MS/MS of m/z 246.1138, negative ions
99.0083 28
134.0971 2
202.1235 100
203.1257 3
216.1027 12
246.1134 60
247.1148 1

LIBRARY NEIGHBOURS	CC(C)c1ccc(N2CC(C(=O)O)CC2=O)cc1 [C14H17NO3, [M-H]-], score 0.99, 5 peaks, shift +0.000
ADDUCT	[M-H]-
CANDIDATE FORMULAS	C14H17NO3 (+0.9 ppm), C7H17N7OS (-1.8 ppm), C8H18N5O2P (+5.1 ppm), C9H17F4NO2 (+6.2 ppm), C7H14FN7O2 (+7.2 ppm); 9 CHNOPSFCl formulas within 10 ppm
FORMULA	C14H17NO3
FRAGMENTS	216.1027 C13H14NO2-; 202.1235 C13H16NO-; 99.0083 C4H3O3-
SMILES	CCCc1ccc(N2CC(C(=O)O)CC2=O)cc1
NAME	5-oxo-1-(4-propylphenyl)pyrrolidine-3-carboxylic acid
INSTRUMENT	Bruker timsTOF Pro 2
COLLISION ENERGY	20 eV
CCS	168.9
